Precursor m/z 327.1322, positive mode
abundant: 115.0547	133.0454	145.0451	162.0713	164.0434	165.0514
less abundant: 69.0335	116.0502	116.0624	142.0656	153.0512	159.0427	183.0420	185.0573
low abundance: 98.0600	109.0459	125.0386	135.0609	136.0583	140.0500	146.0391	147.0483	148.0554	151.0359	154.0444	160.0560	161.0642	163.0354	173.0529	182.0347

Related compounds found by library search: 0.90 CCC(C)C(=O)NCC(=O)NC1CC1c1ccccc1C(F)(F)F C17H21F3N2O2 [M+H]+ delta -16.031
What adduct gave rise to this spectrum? [M+H]+
Exact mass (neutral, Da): 326.1242
Candidate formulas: C11H23FN4O2S2 (+0.9 ppm), C16H17F3N2O2 (+2.2 ppm), C11H24ClN4O3P (-7.8 ppm); 54 CHNOPSFCl formulas within 10 ppm
Anyone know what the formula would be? C16H17F3N2O2
Inferred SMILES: O=C(CNC(=O)C1CC1)NC1CC1c1ccccc1C(F)(F)F
Compound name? 2-(cyclopropylformamido)-N-{2-[2-(trifluoromethyl)phenyl]cyclopropyl}acetamide
MS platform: Bruker timsTOF Pro 2
CE: 60 eV
Collision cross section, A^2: 176.4
